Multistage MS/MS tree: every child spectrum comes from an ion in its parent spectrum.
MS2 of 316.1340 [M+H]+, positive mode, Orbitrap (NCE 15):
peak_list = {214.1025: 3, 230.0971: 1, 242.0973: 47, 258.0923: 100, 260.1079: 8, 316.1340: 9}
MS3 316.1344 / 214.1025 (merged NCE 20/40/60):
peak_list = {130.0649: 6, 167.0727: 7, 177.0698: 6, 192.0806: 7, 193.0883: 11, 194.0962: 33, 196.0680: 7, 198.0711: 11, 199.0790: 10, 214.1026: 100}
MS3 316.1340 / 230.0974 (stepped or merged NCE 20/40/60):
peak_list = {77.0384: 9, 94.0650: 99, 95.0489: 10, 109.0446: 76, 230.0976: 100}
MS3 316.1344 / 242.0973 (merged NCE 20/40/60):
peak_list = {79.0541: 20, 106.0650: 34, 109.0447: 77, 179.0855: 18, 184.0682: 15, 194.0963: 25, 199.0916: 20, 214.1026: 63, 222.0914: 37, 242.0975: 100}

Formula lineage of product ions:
C18H19FNO3+, minus C4H6O3 gives C14H13FN+
C18H19FNO3+, minus C4H6O2 gives C14H13FNO+
C18H19FNO3+, minus C3H6O2 gives C15H13FNO+
1. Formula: C18H18FNO3
2. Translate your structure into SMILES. O1CCCOC1c1cccc(NC(=O)Cc2ccc(F)cc2)c1
